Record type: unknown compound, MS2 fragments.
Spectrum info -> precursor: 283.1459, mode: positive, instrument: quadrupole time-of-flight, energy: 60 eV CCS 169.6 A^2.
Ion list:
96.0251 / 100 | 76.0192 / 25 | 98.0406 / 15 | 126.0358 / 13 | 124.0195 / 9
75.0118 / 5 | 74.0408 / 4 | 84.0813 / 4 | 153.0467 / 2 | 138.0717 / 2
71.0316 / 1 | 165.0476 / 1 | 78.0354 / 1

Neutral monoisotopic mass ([M+H]+): 283.1459 - 1.0073 = 282.1386 Da
Accurate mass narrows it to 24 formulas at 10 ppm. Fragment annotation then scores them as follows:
C11H20F2N2O4 -1.7 ppm, 85%
C14H19FN2O3 +2.3 ppm, 99%
C12H16F2N6 -6.5 ppm, 86%
C7H16F2N8O2 +7.8 ppm, 95%
Looks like C14H19FN2O3 is the answer: fragments fit, +2.3 ppm, RDBE 6.
Fragments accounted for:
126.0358 C6H5FNO+, loss of C8H15NO2
124.0195 C6H3FNO+, loss of C8H17NO2
98.0406 C5H5FN+, loss of C9H15NO3
96.0251 C5H3FN+, loss of C9H17NO3
84.0813 C5H10N+, loss of C9H10FNO3
The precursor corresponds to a C14H19FN2O3 species with structure COCC1CN(C(=O)c2cncc(F)c2)CC(C)(C)O1.
